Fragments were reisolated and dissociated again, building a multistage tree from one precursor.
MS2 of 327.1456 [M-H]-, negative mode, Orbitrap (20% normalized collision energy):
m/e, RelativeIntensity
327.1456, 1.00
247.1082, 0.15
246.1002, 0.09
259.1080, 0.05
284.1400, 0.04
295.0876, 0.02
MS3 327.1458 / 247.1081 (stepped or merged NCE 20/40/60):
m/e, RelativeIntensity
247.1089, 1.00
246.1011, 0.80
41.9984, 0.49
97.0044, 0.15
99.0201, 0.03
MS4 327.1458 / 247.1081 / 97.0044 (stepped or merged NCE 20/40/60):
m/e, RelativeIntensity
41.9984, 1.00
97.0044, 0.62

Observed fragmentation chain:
C17H19N4O3-, minus C4H4N2 gives C13H15N2O3-, minus C10H14O gives C3HN2O2-
1. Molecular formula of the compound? C17H20N4O3
2. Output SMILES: COc1cccc(CCCN2C(=O)NC(Cc3cnc[nH]3)C2=O)c1
